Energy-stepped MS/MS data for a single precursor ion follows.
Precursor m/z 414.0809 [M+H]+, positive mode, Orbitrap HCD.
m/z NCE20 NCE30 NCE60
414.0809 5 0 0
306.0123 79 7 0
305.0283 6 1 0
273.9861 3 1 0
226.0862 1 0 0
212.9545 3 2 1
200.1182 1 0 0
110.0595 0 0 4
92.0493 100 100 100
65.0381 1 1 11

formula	C20H20BrN3O2
smiles	COc1cc(CNCc2ccccn2)cc(Br)c1OCc1cccnc1
